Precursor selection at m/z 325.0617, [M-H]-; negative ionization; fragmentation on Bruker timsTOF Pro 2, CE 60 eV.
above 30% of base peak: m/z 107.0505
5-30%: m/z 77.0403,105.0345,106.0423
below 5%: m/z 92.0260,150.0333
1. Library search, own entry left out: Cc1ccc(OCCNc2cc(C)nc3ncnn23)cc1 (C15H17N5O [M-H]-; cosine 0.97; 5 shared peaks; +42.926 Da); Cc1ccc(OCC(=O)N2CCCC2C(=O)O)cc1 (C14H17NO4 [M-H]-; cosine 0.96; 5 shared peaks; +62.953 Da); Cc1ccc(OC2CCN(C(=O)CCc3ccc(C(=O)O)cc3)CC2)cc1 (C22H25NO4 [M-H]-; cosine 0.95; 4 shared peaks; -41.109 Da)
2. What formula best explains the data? C12H14N4O5S
3. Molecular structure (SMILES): Cc1cc(C(=O)O)c(O)c(S(=O)(=O)Nc2nnn(C)c2C)c1
